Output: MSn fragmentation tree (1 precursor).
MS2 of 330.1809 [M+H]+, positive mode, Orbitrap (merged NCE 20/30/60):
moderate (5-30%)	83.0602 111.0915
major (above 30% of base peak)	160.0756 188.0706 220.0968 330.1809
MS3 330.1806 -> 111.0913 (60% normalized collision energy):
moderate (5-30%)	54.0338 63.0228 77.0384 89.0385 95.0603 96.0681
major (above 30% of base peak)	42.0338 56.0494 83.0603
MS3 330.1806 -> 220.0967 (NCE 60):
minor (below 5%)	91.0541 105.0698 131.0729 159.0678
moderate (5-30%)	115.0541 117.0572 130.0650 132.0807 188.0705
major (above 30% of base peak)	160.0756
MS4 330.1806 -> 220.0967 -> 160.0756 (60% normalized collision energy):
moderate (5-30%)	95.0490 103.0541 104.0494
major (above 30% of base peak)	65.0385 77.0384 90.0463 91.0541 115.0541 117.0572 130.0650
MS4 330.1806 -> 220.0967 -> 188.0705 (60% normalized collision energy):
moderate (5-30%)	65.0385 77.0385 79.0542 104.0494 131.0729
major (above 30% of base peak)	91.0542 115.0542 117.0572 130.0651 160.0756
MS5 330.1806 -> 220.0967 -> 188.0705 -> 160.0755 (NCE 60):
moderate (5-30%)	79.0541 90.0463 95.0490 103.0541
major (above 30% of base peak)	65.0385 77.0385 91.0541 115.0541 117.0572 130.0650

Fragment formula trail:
C18H24N3O3+ -(C12H13NO3)-> C6H11N2+
C18H24N3O3+ -(C6H10N2)-> C12H14NO3+ -(C2H4O2)-> C10H10NO+
C18H24N3O3+ -(C6H10N2)-> C12H14NO3+ -(CH4O)-> C11H10NO2+ -(CO)-> C10H10NO+
Q: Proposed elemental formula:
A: C18H23N3O3
Q: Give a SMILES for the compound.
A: CCn1cc(C2C(C(=O)OC)=C(C)NC3=C2C(=O)CCC3)c(C)n1
Q: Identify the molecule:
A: methyl 4-(1-ethyl-3-methyl-1H-pyrazol-4-yl)-2-methyl-5-oxo-1,4,5,6,7,8-hexahydro-3-quinolinecarboxylate
